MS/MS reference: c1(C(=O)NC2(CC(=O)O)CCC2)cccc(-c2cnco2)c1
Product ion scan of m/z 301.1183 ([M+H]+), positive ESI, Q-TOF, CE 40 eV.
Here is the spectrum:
tall (30-100%): m/z 172.0405 144.0450
medium (5-30%): m/z 89.0391 116.0504 95.0495 117.0351
short (0-5%): m/z 146.0612 91.0545
CCS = 171.4
